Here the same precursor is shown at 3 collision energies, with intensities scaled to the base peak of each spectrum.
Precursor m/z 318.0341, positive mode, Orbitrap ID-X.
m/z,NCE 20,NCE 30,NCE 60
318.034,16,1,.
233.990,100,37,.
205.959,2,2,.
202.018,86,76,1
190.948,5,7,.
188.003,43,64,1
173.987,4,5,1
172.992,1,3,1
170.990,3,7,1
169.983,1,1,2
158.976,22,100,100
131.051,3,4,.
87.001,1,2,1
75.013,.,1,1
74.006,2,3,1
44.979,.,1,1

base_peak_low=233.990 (C9H10Cl2NS+); base_peak_high=158.976 (C7H5Cl2+)
Adduct: [M+H]+
Fragments: 233.990 C9H10Cl2NS+, 202.018 C9H10Cl2N+, 158.976 C7H5Cl2+
Formula: C11H13Cl2N5S
Smiles: Cn1nnnc1SCCNCc1c(Cl)cccc1Cl
